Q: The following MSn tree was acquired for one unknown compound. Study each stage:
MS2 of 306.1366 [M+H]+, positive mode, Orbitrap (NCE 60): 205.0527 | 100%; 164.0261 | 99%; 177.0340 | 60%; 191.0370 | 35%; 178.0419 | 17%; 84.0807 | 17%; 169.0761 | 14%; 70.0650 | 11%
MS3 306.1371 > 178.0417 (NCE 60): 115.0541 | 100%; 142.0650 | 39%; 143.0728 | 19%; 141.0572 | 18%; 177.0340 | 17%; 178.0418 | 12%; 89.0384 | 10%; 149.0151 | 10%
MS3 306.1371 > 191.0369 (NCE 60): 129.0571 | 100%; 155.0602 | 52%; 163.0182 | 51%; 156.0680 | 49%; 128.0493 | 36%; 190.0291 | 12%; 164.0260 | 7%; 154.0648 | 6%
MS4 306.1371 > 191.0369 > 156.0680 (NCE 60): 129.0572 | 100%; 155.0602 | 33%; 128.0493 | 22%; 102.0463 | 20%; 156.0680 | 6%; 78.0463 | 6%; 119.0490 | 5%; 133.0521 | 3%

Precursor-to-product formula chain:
C16H21ClN3O+ -(C6H13NO)-> C10H8ClN2+ -(Cl)-> C10H8N2+
FORMULA: C16H20ClN3O
SMILES: N1(CCCO)CCN(c2ccnc3cc(Cl)ccc23)CC1
